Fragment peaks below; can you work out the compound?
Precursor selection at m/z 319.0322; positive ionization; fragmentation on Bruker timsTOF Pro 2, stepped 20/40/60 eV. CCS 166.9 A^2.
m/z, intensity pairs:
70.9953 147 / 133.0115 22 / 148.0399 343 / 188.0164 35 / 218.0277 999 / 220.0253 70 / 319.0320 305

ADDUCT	[M+H]+
FRAGMENTS	218.0277 C11H8NO2S+; 188.0164 C10H6NOS+
FORMULA	C13H10N4O2S2
SMILES	c1nnc(SCc2csc(-c3ccc4c(c3)OCO4)n2)[nH]1
